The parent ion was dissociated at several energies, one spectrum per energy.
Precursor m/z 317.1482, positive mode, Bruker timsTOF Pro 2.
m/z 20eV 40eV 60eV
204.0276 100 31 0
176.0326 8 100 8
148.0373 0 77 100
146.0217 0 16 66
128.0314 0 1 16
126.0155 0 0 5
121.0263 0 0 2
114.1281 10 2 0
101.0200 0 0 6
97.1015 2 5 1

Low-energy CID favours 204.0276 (C8H5F3NO2+), whereas high-energy CID favours 148.0373 (C6H5F3N+).
Adduct: [M+H]+
Fragments: 204.0276 C8H5F3NO2+; 176.0326 C7H5F3NO+; 148.0373 C6H5F3N+; 146.0217 C6H3F3N+
Formula: C15H19F3N2O2
Smiles: CC1CCCCC1NC(=O)Cn1cccc(C(F)(F)F)c1=O
